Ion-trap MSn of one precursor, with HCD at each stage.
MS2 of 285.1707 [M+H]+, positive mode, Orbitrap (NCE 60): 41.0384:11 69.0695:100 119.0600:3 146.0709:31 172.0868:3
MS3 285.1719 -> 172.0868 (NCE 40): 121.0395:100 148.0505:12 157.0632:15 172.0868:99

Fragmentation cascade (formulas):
C16H21N4O+ -(C6H11NO)-> C10H10N3+
Formula	C16H20N4O
Name	6-(4-cyclopentanecarbonylpiperazin-1-yl)pyridine-2-carbonitrile
Smiles	N#Cc1cccc(N2CCN(C(=O)C3CCCC3)CC2)n1
